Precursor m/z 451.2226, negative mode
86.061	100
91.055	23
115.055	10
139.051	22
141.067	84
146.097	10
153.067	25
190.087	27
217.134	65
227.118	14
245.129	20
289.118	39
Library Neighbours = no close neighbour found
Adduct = [M-H]-
Neutral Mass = 452.2311
Formula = C26H32N2O5
Smiles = CCOC(=O)C(CCc1ccccc1)NC(C)C(=O)N(CC(=O)O)C1Cc2ccccc2C1
Name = Delapril
Instrument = Orbitrap ID-X
Collision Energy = 30% (normalized)
